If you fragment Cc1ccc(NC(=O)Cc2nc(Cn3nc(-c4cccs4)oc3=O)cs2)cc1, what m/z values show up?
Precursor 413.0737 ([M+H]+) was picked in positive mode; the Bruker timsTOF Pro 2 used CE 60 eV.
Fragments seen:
70.9960 482
81.0456 970
91.0550 338 C7H7+
93.0580 461 C6H7N+
98.0067 738 C4H4NS+
106.0658 959 C7H8N+
108.0815 770 C7H10N+
109.0114 290
110.0073 430 C5H4NS+
111.0139 420 C5H5NS+
112.0220 563 C5H6NS+
113.0299 999 C5H7NS+
121.0115 249
125.0174 982 C5H5N2S+
132.0449 216 C8H6NO+
134.0192 282
134.0605 356 C8H8NO+
153.0123 543 C6H5N2OS+
165.9900 573
173.0284 268
CCS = 203.9
